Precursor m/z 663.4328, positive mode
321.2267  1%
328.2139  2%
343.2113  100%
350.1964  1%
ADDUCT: [2M+Na]+
FORMULA: C17H28N4O2
INSTRUMENT: Bruker timsTOF Pro 2
COLLISION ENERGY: 40 eV
CCS: 250.2
